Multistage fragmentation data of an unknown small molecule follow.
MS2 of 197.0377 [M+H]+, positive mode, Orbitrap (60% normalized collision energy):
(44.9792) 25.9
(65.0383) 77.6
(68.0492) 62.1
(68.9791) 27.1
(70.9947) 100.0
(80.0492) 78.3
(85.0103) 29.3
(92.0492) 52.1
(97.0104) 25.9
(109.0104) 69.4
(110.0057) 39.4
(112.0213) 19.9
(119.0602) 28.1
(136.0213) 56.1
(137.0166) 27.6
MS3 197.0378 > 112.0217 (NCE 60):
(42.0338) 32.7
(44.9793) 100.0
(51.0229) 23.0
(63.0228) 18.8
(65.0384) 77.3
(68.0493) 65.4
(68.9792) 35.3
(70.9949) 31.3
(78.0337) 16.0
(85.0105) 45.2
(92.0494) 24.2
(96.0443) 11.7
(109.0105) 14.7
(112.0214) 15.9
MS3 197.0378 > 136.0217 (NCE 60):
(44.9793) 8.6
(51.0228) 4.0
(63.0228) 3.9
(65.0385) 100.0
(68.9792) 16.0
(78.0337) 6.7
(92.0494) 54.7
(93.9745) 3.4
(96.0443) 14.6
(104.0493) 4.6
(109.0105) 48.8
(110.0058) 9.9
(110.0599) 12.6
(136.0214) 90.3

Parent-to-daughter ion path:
C8H9N2O2S+ -(CH3NO2)-> C7H6NS+
{"formula": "C8H8N2O2S", "smiles": "c1(C(=O)O)cc2c(C)nn(C)c2s1"}
